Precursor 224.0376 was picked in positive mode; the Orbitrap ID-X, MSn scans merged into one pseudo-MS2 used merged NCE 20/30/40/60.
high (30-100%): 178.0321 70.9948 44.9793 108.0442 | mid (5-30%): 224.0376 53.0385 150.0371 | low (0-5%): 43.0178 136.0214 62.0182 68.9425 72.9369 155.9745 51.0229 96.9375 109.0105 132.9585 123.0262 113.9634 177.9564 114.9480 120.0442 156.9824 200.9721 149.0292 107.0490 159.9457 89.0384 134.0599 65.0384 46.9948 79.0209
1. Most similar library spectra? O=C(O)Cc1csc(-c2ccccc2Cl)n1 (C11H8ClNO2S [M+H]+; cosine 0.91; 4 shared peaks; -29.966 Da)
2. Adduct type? [M+H]+
3. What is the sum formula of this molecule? C10H9NO3S
4. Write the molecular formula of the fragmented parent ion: C10H10NO3S+
5. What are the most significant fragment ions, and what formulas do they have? 178.0321 C9H8NOS+; 150.0371 C8H8NS+; 53.0385 C4H5+; 43.0178 C2H3O+
6. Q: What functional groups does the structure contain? carboxylic acid; furan; thiazole
7. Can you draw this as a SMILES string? Cc1ccc(-c2nc(CC(=O)O)cs2)o1
